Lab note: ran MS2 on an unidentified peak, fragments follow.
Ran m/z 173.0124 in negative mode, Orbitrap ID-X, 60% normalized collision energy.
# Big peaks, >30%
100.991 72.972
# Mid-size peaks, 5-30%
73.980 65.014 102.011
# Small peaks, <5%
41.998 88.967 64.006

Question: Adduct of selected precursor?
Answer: [M-H]-
Question: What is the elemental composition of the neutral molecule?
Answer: C6H7ClN2O2
Question: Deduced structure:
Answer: CCn1ncc(Cl)c1C(=O)O
